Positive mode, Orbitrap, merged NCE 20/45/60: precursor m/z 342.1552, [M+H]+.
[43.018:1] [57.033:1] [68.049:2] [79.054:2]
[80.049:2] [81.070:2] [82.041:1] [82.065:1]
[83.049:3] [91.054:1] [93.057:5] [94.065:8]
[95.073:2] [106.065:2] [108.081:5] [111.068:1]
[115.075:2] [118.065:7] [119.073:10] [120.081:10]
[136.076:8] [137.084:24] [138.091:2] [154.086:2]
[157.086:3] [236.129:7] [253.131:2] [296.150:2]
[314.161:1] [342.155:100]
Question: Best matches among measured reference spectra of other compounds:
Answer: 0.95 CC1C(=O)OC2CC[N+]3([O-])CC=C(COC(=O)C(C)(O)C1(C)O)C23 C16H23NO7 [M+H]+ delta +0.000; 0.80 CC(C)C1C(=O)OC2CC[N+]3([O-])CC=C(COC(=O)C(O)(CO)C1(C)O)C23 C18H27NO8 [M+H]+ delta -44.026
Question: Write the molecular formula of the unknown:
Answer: C16H23NO7
Question: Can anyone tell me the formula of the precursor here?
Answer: C16H24NO7+
Question: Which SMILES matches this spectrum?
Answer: CC1C(=O)OCC2=CC[N+]3([O-])CCC(OC(=O)C(C)(O)C1(C)O)C23
